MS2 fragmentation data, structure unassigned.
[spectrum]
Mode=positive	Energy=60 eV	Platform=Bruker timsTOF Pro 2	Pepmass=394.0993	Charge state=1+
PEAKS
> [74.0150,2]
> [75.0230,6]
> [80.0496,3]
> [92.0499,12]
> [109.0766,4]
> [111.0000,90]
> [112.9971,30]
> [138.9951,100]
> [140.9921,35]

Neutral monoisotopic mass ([M+H]+): 394.0993 - 1.0073 = 393.0920 Da
Neutral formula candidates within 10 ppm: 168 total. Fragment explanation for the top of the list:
C11H11F4N9O3 -0.2 ppm, 100%
C9H13F6N9S +0.4 ppm, 100%
C18H20ClN3O3S +1.6 ppm, 100%
C18H20ClN3O3S and C11H11F4N9O3 explain the fragments about equally well. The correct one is C18H20ClN3O3S (+1.6 ppm, RDBE 10).
My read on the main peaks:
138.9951 C7H4ClO+, loss of C11H17N3O2S
111.0000 C6H4Cl+, loss of C12H17N3O3S
109.0766 C6H9N2+, loss of C12H12ClNO3S
92.0499 C6H6N+, loss of C12H15ClN2O3S
80.0496 C5H6N+, loss of C13H15ClN2O3S
75.0230 C6H3+, loss of C12H18ClN3O3S
The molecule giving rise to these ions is O=C(c1cccc(Cl)c1)N1CCCC(S(=O)(=O)NCc2cccnc2)C1 (C18H20ClN3O3S).
